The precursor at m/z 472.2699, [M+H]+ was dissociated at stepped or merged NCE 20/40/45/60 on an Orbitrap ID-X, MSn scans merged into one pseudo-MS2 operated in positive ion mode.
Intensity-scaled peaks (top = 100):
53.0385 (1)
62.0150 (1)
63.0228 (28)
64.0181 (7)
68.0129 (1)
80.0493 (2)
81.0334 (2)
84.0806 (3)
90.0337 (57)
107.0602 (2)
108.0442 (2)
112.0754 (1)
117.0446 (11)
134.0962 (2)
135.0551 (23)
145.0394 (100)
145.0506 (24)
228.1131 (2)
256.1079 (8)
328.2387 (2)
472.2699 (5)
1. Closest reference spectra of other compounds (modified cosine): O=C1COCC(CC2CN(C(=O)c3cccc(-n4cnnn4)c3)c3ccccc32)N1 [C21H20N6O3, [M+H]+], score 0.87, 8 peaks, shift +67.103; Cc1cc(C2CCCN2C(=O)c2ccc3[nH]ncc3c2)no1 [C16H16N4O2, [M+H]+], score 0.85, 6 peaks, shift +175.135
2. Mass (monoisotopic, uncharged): 471.2634
3. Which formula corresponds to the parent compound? C28H33N5O2
4. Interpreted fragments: 256.1079 C14H14N3O2+; 145.0394 C8H5N2O+; 135.0551 C7H7N2O+; 117.0446 C7H5N2+; 90.0337 C6H4N+; 64.0181 C4H2N+; 63.0228 C5H3+
5. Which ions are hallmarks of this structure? 84.0806 = tetrahydropyridinium (piperidine type)
6. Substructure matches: amide; aniline nitrogen; benzene ring; piperidine; pyrazole
7. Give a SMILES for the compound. CC1Cc2ccccc2N1C1CCN(C(=O)C2CCCN(C(=O)c3ccc4[nH]ncc4c3)C2)CC1
